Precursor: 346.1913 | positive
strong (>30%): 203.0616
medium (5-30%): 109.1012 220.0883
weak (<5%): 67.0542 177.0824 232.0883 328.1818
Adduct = [M+H]+
Neutral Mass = 345.1853
Formula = C19H24FN3O2
Precursor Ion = C19H25FN3O2+
Fragments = 220.0883 C11H11FN3O+; 203.0616 C11H8FN2O+; 109.1012 C8H13+
Smiles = Cn1cc(-c2ccc(F)c(C(=O)NCC3(C)CCCCC3O)c2)cn1
Instrument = Orbitrap ID-X
Collision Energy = NCE 30%
